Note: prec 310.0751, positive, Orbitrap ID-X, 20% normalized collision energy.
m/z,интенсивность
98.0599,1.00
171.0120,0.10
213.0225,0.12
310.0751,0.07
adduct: [M+H]+
formula: C14H13ClFN3O2
precursor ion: C14H14ClFN3O2+
fragments: 213.0225 C9H7ClFN2O+, 171.0120 C7H5ClFN2+, 98.0599 C5H8NO+
rdbe: 9
groups: lactam; benzene ring; aryl fluoride; aryl chloride
smiles: O=C1CCCC(Cc2nc(-c3ccc(Cl)cc3F)no2)N1
name: 6-{[3-(4-chloro-2-fluorophenyl)-1,2,4-oxadiazol-5-yl]methyl}piperidin-2-one
